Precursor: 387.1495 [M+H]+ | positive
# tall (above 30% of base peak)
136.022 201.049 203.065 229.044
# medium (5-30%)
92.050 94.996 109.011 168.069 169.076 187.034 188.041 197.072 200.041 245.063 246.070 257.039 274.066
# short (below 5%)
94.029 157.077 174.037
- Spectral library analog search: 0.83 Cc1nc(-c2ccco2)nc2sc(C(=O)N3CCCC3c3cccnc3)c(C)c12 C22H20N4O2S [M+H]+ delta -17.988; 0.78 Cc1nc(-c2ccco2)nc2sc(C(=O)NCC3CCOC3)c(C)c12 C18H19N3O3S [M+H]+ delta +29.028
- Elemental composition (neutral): C19H22N4O3S
- Functional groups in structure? amide, furan, thiophene, pyrimidine
- Write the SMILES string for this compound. Cc1nc(-c2ccco2)nc2sc(C(=O)NCCNC(=O)C(C)C)c(C)c12
- Which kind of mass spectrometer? Bruker timsTOF Pro 2
- Energy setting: 60 eV
- CCS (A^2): 196.6
